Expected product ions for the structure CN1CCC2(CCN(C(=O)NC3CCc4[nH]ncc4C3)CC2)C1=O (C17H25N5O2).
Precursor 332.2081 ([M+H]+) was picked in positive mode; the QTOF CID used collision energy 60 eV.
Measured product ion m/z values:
79.055 46
81.071 85
91.055 64
93.071 70
94.066 50
95.086 305
96.081 284
108.081 57
109.066 45
110.097 271
112.076 135
121.076 120
124.076 212
124.113 67
138.092 57
139.088 269
152.107 292
167.119 999
169.135 405
195.114 55
CCS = 172.0
